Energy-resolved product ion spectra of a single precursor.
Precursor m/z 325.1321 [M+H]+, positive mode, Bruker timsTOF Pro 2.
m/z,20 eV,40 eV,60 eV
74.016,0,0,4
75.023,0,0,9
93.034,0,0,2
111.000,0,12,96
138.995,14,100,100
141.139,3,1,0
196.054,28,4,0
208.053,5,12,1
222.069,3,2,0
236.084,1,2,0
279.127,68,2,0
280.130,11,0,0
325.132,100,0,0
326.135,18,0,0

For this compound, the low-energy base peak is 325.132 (C16H22ClN2O3+) and the high-energy base peak is 138.995 (C7H4ClO+).
fragments	279.127 C15H20ClN2O+; 208.053 C11H11ClNO+; 196.054 C10H11ClNO+; 138.995 C7H4ClO+; 111.000 C6H4Cl+
formula	C16H21ClN2O3
smiles	CCC(C(=O)O)N1CCCN(C(=O)c2ccccc2Cl)CC1
name	2-[4-(2-chlorobenzoyl)-1,4-diazepan-1-yl]butanoic acid
